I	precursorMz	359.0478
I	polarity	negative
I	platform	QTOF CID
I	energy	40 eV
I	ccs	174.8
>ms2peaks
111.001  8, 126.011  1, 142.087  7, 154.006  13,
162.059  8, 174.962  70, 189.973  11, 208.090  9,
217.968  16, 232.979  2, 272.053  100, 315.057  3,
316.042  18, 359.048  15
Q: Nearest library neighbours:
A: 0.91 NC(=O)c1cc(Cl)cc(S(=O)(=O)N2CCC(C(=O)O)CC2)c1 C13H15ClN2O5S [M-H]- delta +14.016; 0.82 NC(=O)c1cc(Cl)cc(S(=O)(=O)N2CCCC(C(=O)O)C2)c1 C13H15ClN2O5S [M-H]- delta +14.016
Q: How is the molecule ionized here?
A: [M-H]-
Q: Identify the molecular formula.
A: C14H17ClN2O5S
Q: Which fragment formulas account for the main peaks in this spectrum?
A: 316.042 C13H15ClNO4S-; 272.053 C12H15ClNO2S-; 217.968 C7H5ClNO3S-; 174.962 C6H4ClO2S-; 154.006 C7H5ClNO-
Q: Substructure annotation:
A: carboxylic acid; amide; sulfonamide; benzene ring; piperidine; aryl chloride
Q: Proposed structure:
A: NC(=O)c1cc(Cl)cc(S(=O)(=O)N2CCCC(CC(=O)O)C2)c1
Q: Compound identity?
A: 2-[1-(3-carbamoyl-5-chlorobenzenesulfonyl)piperidin-3-yl]acetic acid
